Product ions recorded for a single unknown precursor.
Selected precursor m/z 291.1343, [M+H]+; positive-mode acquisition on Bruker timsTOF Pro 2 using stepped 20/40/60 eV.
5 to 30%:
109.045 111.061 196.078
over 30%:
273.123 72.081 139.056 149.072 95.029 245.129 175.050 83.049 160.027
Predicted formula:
C15H18N2O4
Name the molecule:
4-[(5-cyano-2-methoxyphenyl)carbamoyl]-3,3-dimethylbutanoic acid
What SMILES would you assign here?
COc1ccc(C#N)cc1NC(=O)CC(C)(C)CC(=O)O
